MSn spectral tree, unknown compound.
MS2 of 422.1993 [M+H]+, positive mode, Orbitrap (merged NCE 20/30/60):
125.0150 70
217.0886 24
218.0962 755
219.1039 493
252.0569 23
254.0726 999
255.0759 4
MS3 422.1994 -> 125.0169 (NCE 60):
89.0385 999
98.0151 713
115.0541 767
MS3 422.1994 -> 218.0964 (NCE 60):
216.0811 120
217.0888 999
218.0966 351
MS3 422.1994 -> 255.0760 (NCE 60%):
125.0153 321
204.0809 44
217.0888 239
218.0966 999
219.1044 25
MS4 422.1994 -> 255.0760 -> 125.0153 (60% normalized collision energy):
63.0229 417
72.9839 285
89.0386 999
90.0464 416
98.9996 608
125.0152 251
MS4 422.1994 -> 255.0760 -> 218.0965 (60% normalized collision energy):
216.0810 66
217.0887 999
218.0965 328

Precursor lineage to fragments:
C25H29ClN3O+ -(C9H17ClN2O)-> C16H12N+
Determine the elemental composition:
C25H28ClN3O
Output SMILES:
O=C(NC1CC1)C1CCN(Cc2cc3ccccc3n2Cc2cccc(Cl)c2)CC1
Known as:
1-({1-[(3-CHLOROPHENYL)METHYL]-1H-INDOL-2-YL}METHYL)-N-CYCLOPROPYLPIPERIDINE-4-CARBOXAMIDE
